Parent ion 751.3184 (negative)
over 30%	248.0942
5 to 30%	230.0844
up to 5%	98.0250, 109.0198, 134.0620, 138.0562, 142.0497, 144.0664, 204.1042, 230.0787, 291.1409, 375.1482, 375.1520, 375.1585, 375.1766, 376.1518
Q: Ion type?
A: [2M-H]-
Q: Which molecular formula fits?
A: C19H24N2O6
Q: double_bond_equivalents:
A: 9
Q: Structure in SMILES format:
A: COc1ccc(CN2CC(C(=O)N3CCOC(CC(=O)O)C3)CC2=O)cc1
Q: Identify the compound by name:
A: 2-(4-{1-[(4-methoxyphenyl)methyl]-5-oxopyrrolidine-3-carbonyl}morpholin-2-yl)acetic acid
Q: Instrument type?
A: Bruker timsTOF Pro 2
Q: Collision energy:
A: 60 eV
Q: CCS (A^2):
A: 261.1
